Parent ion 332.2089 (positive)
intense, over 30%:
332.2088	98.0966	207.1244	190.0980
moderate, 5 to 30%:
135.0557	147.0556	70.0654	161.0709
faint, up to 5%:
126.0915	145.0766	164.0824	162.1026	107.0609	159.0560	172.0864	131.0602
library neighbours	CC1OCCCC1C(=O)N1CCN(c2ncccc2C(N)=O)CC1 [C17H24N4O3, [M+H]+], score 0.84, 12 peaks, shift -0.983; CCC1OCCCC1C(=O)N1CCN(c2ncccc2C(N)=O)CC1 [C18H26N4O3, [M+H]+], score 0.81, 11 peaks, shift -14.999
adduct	[M+H]+
neutral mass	331.2008
candidate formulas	C9H27ClFN9O (+1.5 ppm), C17H25N5O2 (+2.4 ppm), C12H23F2N9 (-8.5 ppm), C22H25N3 (-9.7 ppm); 17 CHNOPSFCl formulas within 10 ppm
formula	C17H25N5O2
fragments	207.1244 C10H15N4O+; 190.0980 C10H12N3O+; 161.0709 C9H9N2O+; 147.0556 C8H7N2O+; 135.0557 C7H7N2O+; 126.0915 C7H12NO+; 98.0966 C6H12N+; 70.0654 C4H8N+
groups	amide, secondary amine, pyridine, piperidine, piperazine
smiles	CC1(C(=O)N2CCN(c3ncccc3C(N)=O)CC2)CCCNC1
name	2-[4-(3-methylpiperidine-3-carbonyl)piperazin-1-yl]pyridine-3-carboxamide
instrument	Bruker timsTOF Pro 2
collision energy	20/40/60 eV combined
ccs	179.3
